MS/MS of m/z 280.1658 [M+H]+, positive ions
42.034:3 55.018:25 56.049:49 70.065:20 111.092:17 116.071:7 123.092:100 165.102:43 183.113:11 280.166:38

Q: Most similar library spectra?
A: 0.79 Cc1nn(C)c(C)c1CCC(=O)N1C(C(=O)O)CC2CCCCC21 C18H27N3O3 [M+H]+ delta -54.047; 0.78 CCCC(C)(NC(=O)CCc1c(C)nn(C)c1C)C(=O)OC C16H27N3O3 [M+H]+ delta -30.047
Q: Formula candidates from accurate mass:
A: C14H21N3O3 (+0.8 ppm), C12H23F2N3S (+1.6 ppm), C8H22N7O2P (+4.5 ppm); 5 CHNOPSFCl formulas within 5 ppm
Q: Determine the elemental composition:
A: C14H21N3O3
Q: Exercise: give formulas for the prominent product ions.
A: 165.102 C9H13N2O+; 123.092 C7H11N2+; 70.065 C4H8N+; 56.049 C3H6N+; 55.018 C3H3O+
Q: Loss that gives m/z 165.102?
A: C5H9NO2
Q: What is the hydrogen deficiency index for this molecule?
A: 6
Q: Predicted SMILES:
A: Cc1nn(C)c(C)c1CCC(=O)N1CCCC1C(=O)O
Q: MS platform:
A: Orbitrap ID-X, MSn scans merged into one pseudo-MS2
Q: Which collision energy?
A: NCE 20/30/40/60 merged
